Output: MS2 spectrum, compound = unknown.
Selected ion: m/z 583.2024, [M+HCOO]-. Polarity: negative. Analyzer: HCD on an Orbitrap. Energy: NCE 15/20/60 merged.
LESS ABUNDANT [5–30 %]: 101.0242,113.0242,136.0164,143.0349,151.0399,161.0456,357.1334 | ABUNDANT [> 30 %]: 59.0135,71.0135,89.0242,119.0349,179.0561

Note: [M+HCOO]- assumed; M = 583.2024 - 44.9982 = 538.2042 Da.
A 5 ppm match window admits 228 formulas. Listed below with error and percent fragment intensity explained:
C21H35ClN4O10 0.0 ppm, 100%
C20H35N4O11P +0.4 ppm, 100%
C31H36ClO4P +0.4 ppm, 100%
C25H29F3N4O6 +0.5 ppm, 100%
C26H34O12 -1.5 ppm, 100%
Rather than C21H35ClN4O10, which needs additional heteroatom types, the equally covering C26H34O12 is selected (-1.5 ppm, RDBE 10).
Fragment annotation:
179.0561 C6H11O6-, loss of C21H24O8
119.0349 C4H7O4-, loss of C23H28O10
113.0242 C5H5O3-, loss of C22H30O11; hexuronic-acid or hexose ring fragment
101.0242 C4H5O3-, loss of C23H30O11
89.0242 C3H5O3-, loss of C24H30O11
71.0135 C3H3O2-, loss of C24H32O12
59.0135 C2H3O2-, loss of C25H32O12; acetate or sugar cross-ring ion
These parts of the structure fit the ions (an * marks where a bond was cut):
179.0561 *OC1OC(CO)C(O)C(O)C1O
119.0349 *OC(CO)C(O)C(*)O
101.0242 *C(O)C(O)C(*)CO
71.0135 *C(O)C(*)CO
Name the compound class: Lignan glycosides
Identified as Tanegoside (Not validated) (C26H34O12); SMILES: COc1cc(C2OCC(C(OC3OC(CO)C(O)C(O)C3O)c3ccc(O)c(OC)c3)C2CO)ccc1O
